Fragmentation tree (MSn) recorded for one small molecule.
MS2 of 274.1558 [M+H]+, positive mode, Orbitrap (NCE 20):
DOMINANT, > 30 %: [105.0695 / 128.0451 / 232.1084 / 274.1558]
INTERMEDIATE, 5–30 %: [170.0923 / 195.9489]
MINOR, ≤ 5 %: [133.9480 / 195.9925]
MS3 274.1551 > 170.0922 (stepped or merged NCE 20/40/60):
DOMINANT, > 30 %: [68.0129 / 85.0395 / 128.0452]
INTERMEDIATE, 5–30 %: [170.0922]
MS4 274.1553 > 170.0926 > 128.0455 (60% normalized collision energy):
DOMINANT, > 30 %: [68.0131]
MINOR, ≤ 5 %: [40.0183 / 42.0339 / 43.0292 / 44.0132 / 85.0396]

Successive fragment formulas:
C15H20N3O2+ -(C8H8)-> C7H12N3O2+ -(C3H6)-> C4H6N3O2+
What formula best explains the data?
C15H19N3O2
Any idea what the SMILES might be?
CC(C)n1c(=O)cc(NC(C)c2ccccc2)[nH]c1=O
Library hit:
Mavacamten
